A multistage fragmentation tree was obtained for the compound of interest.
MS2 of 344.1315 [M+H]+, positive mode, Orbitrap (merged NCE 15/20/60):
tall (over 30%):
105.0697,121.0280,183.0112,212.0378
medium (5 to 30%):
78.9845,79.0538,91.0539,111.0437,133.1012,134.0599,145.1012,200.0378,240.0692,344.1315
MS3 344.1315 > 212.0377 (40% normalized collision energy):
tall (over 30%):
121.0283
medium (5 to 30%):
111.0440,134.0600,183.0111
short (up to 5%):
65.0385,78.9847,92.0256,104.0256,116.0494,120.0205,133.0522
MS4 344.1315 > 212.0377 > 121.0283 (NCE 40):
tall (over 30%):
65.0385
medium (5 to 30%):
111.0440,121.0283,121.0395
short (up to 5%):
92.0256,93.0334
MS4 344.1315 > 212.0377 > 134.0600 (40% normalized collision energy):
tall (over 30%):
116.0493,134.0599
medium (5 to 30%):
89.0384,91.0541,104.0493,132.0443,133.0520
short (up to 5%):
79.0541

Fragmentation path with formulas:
C19H22NO3S+ -(C10H12)-> C9H10NO3S+ -(CH2O2S)-> C8H8NO+
1. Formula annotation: C19H21NO3S
2. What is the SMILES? CC1(C)CN(C(=O)c2ccc(S(C)(=O)=O)cc2)C1c1ccccc1
